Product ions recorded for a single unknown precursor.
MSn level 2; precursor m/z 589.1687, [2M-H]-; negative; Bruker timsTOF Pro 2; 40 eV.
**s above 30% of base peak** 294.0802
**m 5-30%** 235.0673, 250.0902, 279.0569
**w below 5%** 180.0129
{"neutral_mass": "295.0878", "precursor_ion": "C28H33N2O8S2-", "fragments": "294.0802 C14H16NO4S-, 250.0902 C13H16NO2S-", "formula": "C14H17NO4S", "rdbe": "7", "groups": "carboxylic acid; amide; benzene ring; pyrrolidine", "smiles": "CS(=O)c1ccc(C(=O)N2CCC(C)(C(=O)O)C2)cc1"}
